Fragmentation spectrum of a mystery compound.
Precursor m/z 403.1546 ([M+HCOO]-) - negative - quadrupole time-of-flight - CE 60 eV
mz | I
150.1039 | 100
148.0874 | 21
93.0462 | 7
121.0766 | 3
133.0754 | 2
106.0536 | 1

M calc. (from [M+HCOO]-): 403.1546 - 44.9982 = 358.1564 Da
Elemental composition C19H23ClN4O (+1.0 ppm, RDBE 10), picked from 74 formulas within 10 ppm.
Observed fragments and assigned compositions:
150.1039 C8H12N3-, loss of C12H12ClNO3
148.0874 C8H10N3-, loss of C12H14ClNO3
93.0462 C5H5N2-, loss of C15H19ClN2O3
Candidate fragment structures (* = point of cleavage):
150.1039 *N1CCC(c2ccn[nH]2)CC1
148.0874 *N1CCC(c2ccn[nH]2)CC1
Note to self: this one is O=C(NC1CC(c2ccc(Cl)cc2)C1)N1CCC(c2ccn[nH]2)CC1, C19H23ClN4O.
